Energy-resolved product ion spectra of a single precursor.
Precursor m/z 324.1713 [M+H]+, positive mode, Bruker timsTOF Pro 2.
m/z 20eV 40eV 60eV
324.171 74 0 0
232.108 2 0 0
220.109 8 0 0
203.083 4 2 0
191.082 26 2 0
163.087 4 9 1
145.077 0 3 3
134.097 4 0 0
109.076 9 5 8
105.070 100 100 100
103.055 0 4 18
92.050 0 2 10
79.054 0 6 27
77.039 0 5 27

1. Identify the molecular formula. C19H21N3O2
2. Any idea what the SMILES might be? c1(CN2CC(C(=O)Nc3ncccc3C)CC2=O)ccc(C)cc1
3. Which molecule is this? 1-[(4-methylphenyl)methyl]-N-(3-methylpyridin-2-yl)-5-oxopyrrolidine-3-carboxamide
